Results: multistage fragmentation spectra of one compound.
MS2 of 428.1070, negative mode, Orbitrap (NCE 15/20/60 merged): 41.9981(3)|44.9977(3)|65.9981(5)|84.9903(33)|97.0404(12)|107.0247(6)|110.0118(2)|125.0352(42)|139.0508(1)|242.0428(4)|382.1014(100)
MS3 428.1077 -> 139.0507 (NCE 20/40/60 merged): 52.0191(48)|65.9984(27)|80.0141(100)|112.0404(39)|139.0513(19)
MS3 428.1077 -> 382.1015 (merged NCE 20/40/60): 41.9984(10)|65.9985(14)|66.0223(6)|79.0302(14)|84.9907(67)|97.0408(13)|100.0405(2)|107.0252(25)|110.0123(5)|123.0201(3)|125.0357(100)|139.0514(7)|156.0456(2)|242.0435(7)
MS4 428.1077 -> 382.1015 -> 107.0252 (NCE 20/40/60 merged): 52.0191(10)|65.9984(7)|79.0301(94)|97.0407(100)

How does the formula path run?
C18H17F3N3O6- -(C12H10F3NO4)-> C6H7N2O2-
C18H17F3N3O6- -(CH2O2)-> C17H15F3N3O4- -(C12H12F3NO3)-> C5H3N2O-
- Adduct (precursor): [M+HCOO]-
- What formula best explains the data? C17H16F3N3O4
- Please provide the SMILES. COC(=O)c1cnn(CC(=O)NC2(c3ccc(OC(F)(F)F)cc3)CC2)c1
